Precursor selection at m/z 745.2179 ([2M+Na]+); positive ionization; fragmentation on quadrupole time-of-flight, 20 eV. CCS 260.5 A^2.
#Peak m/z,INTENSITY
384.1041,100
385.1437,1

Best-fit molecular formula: C16H18F3NO5
